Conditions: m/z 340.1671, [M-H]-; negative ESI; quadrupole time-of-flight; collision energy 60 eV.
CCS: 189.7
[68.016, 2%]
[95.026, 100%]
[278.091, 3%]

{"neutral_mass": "341.1739", "candidate_formulas": "C11H25ClFN7O2 (+0.4 ppm), C19H23N3O3 (+1.3 ppm), C14H32ClN3S2 (+5.2 ppm); 42 CHNOPSFCl formulas within 10 ppm", "formula": "C19H23N3O3", "fragments": "95.026 C4H3N2O-", "smiles": "COCCC1(C(=O)Nc2cccc(Cn3cccnc3=O)c2)CCC1", "name": "1-(2-methoxyethyl)-N-{3-[(2-oxo-1,2-dihydropyrimidin-1-yl)methyl]phenyl}cyclobutane-1-carboxamide"}
